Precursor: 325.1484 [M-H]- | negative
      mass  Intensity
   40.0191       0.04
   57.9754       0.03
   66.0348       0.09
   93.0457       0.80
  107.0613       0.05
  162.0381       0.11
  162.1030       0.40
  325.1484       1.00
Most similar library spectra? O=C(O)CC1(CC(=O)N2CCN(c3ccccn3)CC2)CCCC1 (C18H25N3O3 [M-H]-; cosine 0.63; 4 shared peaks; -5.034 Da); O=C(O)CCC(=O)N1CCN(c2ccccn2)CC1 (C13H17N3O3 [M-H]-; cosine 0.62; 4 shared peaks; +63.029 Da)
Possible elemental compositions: C10H18N10O3 (-2.0 ppm), C18H22N4S (-2.6 ppm), C12H27ClN4O2S (+4.1 ppm), C14H25ClF2N2O2 (-4.9 ppm); 21 CHNOPSFCl formulas within 5 ppm
Write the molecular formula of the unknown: C18H22N4S
Which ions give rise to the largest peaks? 162.1030 C9H12N3-, 162.0381 C9H8NS-, 107.0613 C6H7N2-, 93.0457 C5H5N2-, 66.0348 C4H4N-, 57.9754 CNS-, 40.0191 C2H2N-
Substructure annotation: aniline nitrogen; benzene ring; pyridine; piperazine
What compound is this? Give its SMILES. Cc1ccc(NC(=S)N2CCN(c3ccccn3)CC2)c(C)c1
Which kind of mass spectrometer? Orbitrap ID-X, MSn scans merged into one pseudo-MS2
Energy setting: merged NCE 20/40/45/60
